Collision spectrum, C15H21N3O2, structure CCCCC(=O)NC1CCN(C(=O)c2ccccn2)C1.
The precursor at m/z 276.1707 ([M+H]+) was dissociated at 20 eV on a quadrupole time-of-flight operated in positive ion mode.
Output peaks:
192.1138 100 = C10H14N3O+
276.1716 69 = C15H22N3O2+
175.0874 30 = C10H11N2O+
193.1070 17
106.0297 6 = C6H4NO+
135.0560 3 = C7H7N2O+
70.0665 3 = C4H8N+
154.1235 3 = C9H16NO+
146.0720 2 = C8H8N3+
163.0869 2 = C9H11N2O+
Ion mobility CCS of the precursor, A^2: 165.2
